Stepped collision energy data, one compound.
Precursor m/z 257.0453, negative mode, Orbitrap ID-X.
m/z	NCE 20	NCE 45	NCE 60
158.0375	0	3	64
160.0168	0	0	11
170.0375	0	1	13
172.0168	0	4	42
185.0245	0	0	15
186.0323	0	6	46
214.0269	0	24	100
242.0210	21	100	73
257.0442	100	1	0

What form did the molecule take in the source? [M-H]-
Assign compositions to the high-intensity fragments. 242.0210 C13H6O5-; 214.0269 C12H6O4-
Best-fit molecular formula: C14H10O5
Connectivity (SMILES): COc1cc(O)cc2oc3cc(O)ccc3c(=O)c12
